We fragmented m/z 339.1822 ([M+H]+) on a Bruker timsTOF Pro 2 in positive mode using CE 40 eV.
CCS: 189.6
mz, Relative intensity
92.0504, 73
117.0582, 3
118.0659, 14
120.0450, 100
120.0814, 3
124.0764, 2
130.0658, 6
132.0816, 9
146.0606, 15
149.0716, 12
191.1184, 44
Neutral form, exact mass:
338.1743
Possible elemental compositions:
C19H22N4O2 (+1.9 ppm), C15H28ClFN2O3 (-6.9 ppm), C14H20F2N8 (-8.8 ppm), C17H32Cl2O2 (-8.9 ppm); 39 CHNOPSFCl formulas within 10 ppm
Elemental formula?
C19H22N4O2
Precursor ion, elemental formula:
C19H23N4O2+
Substructure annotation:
amide; lactam; pyridine
SMILES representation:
CCN1C(=O)CC(CNC(=O)c2cncc(C)c2)C1c1cccnc1
What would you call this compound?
N-{[(2R,3S)-1-ethyl-5-oxo-2-(pyridin-3-yl)pyrrolidin-3-yl]methyl}-5-methylpyridine-3-carboxamide
